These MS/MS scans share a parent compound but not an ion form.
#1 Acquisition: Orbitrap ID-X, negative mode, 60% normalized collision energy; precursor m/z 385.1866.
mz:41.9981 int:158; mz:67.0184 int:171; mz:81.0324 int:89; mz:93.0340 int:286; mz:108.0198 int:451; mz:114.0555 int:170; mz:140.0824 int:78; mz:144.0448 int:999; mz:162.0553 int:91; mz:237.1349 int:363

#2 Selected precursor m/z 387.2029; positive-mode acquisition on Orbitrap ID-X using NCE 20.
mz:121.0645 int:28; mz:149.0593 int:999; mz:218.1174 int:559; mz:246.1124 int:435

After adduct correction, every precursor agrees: 386.1939 from 385.1866 as [M-H]-, 386.1956 from 387.2029 as [M+H]+.
Deduce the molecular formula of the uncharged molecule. C20H26N4O4. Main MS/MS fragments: from the [M-H]- precursor, 237.1349 C11H17N4O2-, 144.0448 C9H6NO-, 108.0198 C4H2N3O-, 93.0340 C6H5O-, 67.0184 C4H3O-. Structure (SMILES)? CCOc1ccccc1C(=O)N1CCCC1C(=O)Nc1cnn(CCOC)c1.
